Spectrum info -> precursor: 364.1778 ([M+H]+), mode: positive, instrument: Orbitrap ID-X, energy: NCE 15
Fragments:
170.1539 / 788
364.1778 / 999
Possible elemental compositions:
C15H24F3N5S (+0.2 ppm), C13H26F4N3O2P (+1.8 ppm), C19H26ClN3O2 (-2.3 ppm), C14H23F2N5O4 (-3.5 ppm), C14H29ClF3N3S (-4.8 ppm); 28 CHNOPSFCl formulas within 5 ppm
Provide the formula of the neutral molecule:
C19H26ClN3O2
Can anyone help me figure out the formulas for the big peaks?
170.1539 C10H20NO+
What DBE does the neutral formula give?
8
What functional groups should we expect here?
alcohol, tertiary amine, benzene ring, piperidine, aryl chloride
Inferred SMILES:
CC(C)C1(CO)CCCN(CCc2nc(-c3cccc(Cl)c3)no2)C1
